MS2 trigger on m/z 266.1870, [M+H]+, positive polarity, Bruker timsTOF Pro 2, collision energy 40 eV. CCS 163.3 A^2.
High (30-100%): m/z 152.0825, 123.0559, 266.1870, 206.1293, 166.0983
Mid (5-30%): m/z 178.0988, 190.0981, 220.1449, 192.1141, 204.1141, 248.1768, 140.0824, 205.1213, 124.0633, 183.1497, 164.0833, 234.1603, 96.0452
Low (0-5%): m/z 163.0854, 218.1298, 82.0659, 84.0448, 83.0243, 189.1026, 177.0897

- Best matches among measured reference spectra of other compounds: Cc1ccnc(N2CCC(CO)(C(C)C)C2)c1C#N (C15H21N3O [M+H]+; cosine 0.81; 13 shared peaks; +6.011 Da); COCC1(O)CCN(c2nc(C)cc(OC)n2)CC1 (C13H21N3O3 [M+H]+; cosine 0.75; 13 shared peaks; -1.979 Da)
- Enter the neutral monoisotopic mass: 265.1790
- Possible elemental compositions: C7H23N9S (0.0 ppm), C14H23N3O2 (+2.6 ppm), C12H28NO3P (-3.6 ppm), C13H28ClNO2 (-4.3 ppm), C9H24ClN7 (+5.9 ppm); 7 CHNOPSFCl formulas within 10 ppm
- Formula: C14H23N3O2
- Proposed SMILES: c1c(C)nc(N2CCC(CO)(C(C)C)C2)nc1OC
